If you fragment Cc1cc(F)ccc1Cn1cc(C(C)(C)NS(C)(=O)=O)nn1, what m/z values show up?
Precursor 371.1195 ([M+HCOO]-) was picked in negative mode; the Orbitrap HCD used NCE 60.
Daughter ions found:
```
(44.9977 89.9)
(52.0188 2.1)
(63.9619 6.4) (O2S-)
(78.9728 9.3) (HNO2S-)
(78.9854 9.9) (CH3O2S-)
(93.9963 100.0) (CH4NO2S-)
(108.0562 15.5) (C5H6N3-)
(109.0454 22.7) (C7H6F-)
(115.0548 3.1)
(134.0275 21.6) (C4H8NO2S-)
(134.0405 8.4)
(135.0609 4.3)
(136.0562 3.8)
(141.0453 2.3)
(160.0561 3.2)
```
